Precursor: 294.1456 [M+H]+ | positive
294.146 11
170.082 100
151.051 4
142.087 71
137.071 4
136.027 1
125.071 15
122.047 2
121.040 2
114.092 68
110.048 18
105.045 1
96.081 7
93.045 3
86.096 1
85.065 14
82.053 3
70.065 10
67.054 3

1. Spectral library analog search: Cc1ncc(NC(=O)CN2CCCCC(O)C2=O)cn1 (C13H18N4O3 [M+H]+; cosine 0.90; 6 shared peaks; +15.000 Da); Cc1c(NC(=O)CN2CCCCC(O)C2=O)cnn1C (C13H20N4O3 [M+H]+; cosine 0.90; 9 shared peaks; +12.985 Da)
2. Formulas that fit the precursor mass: C14H25ClFNS (+1.0 ppm), C14H19N3O4 (+2.6 ppm), C9H19F4N3O3 (+7.1 ppm), C14H20ClN5 (-8.2 ppm); 21 CHNOPSFCl formulas within 10 ppm
3. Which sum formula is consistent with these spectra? C14H19N3O4
4. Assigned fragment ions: 170.082 C8H12NO3+; 142.087 C7H12NO2+; 125.071 C6H9N2O+; 114.092 C6H12NO+; 110.048 C5H6N2O+
5. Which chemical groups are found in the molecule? amide, lactam, alcohol, methoxy, pyridine
6. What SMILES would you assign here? COc1ccc(NC(=O)CN2CCCCC(O)C2=O)cn1
7. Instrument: Bruker timsTOF Pro 2
8. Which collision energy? 20/40/60 eV combined
9. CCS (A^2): 171.4
